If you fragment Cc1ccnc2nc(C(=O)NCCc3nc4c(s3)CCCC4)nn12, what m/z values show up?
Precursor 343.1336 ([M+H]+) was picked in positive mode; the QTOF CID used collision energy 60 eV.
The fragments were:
INTENSE: [138.038 166.069]
MODERATE: [77.039 79.055 113.042 161.046]
FAINT: [85.011 153.061]
CCS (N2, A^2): 185.2
